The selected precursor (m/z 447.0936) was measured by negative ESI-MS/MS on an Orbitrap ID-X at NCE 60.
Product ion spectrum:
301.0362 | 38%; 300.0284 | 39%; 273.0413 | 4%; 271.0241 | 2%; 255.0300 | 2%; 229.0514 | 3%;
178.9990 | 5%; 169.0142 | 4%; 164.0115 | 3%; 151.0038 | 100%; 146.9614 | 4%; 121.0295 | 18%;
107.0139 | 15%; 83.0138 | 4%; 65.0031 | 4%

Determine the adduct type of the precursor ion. [M-H]-
Theoretical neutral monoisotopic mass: 448.1006
Precursor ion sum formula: C21H19O11-
What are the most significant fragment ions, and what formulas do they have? 301.0362 C15H9O7-; 300.0284 C15H8O7-; 151.0038 C7H3O4-; 107.0139 C6H3O2-; 83.0138 C4H3O2-
What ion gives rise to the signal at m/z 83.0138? C4H3O2-
Losses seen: C6H10O4 (an anhydro-deoxyhexose) to 301.0362
Which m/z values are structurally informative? 151.0038 = flavonoid A-ring RDA ion (1,3A-)
Identify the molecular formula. C21H20O11
Hydrogen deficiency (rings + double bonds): 12
Which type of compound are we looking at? Flavonoids
Classify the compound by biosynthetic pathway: Shikimates and Phenylpropanoids > Flavonoids > Flavonols
What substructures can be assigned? phenol, alcohol, glycoside, benzene ring
Resolved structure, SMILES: CC1OC(Oc2cc(O)c3c(=O)c(O)c(-c4ccc(O)c(O)c4)oc3c2)C(O)C(O)C1O
Substance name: Vincetoxicoside B
